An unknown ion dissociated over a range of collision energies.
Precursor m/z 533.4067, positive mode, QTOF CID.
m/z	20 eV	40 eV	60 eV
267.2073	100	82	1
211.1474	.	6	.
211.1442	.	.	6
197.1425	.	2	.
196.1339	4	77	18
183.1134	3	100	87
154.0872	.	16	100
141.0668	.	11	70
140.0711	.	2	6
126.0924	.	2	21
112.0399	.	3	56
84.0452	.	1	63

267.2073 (C15H27N2O2+) rules the low-energy spectrum, and 154.0872 (C8H12NO2+) rules the high-energy one.
Q: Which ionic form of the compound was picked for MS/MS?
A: [2M+H]+
Q: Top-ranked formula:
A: C15H26N2O2
Q: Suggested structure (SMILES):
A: CC(C)N1CC(C(=O)N2CC(C)(C)C2(C)C)CC1=O
